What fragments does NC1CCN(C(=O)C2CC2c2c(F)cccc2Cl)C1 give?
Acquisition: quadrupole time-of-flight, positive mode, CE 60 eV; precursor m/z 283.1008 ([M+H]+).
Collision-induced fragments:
S (30-100%) at m/z 133.0458 / 134.0532 / 143.0069.
M (5-30%) at m/z 107.0299.
W (0-5%) at m/z 83.0297 / 108.0373 / 149.0163 / 162.0484 / 167.0067.
Ion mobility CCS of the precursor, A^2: 160.9
